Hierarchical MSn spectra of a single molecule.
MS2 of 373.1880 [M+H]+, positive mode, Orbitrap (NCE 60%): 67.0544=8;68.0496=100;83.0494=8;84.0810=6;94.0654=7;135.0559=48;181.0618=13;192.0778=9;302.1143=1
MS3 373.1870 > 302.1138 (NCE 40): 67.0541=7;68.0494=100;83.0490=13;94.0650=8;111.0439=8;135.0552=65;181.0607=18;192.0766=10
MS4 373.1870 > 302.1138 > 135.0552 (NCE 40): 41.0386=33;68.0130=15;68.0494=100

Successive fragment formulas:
C19H25N4O4+ -(C4H9N)-> C15H16N3O4+ -(C8H9NO3)-> C7H7N2O+
- What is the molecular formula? C19H24N4O4
- Give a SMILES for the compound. O=C(c1cc(=O)[nH]c(C2CC2)n1)N1CC2COCC2(C(=O)N2CCCC2)C1
